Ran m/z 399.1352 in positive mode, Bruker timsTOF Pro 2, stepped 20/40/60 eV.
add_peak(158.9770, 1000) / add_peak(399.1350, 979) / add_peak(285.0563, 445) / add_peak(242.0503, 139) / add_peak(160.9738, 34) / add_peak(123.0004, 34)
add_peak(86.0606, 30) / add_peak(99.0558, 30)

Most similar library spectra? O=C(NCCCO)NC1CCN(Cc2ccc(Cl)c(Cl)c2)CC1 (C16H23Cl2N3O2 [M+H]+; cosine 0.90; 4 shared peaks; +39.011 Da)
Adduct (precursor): [M+H]+
Which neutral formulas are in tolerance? C18H24Cl2N4O2 (+0.7 ppm), C19H21F3N2O2S (+0.9 ppm), C14H19FN8O3S (-1.4 ppm), C14H20Cl2N10 (+7.5 ppm), C16H17F3N6O3 (-8.8 ppm); 170 CHNOPSFCl formulas within 10 ppm
What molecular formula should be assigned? C18H24Cl2N4O2
Peak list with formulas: 285.0563 C13H15Cl2N2O+; 242.0503 C12H14Cl2N+; 158.9770 C7H5Cl2+
Groups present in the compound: lactam, tertiary amine, urea, benzene ring, piperidine, aryl chloride
Compound: N-{1-[(3,4-dichlorophenyl)methyl]piperidin-4-yl}-5-oxo-1,4-diazepane-1-carboxamide
Which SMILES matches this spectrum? O=C1CCN(C(=O)NC2CCN(Cc3ccc(Cl)c(Cl)c3)CC2)CCN1
